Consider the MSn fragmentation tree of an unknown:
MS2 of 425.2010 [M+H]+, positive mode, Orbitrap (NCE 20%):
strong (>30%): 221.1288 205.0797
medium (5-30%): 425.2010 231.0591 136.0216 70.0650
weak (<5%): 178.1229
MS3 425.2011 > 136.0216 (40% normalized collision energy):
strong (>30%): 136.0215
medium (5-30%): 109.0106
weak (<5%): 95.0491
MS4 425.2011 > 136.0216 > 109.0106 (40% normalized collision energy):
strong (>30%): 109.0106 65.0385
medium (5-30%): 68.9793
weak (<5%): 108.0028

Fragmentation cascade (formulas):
C23H29N4O2S+ -(C16H23N3O2)-> C7H6NS+ -(CHN)-> C6H5S+
1. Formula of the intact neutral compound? C23H28N4O2S
2. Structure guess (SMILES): CN(C)CCOc1cccc(CNC(=O)N2CCCC2c2nc3ccccc3s2)c1
